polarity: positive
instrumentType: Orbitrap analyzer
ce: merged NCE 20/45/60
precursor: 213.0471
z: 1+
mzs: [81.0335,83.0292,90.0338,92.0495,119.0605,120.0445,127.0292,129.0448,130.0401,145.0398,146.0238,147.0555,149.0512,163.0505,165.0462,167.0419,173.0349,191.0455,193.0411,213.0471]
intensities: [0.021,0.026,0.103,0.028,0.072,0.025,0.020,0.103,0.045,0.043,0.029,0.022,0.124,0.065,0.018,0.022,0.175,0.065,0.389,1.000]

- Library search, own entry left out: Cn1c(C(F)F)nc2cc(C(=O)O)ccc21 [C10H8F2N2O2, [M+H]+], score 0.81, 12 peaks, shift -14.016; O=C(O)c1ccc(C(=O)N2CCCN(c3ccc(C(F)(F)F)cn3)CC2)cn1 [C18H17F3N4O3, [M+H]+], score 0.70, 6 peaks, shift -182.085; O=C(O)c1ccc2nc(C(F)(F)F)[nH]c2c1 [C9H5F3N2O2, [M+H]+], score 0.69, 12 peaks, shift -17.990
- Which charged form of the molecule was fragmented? [M+H]+
- Formula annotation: C9H6F2N2O2
- Can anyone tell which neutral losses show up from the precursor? FH (hydrogen fluoride) to 193.0411
- Functional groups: carboxylic acid; benzene ring; imidazole
- Molecular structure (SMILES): C(=O)(O)c1ccc2nc(C(F)F)[nH]c2c1
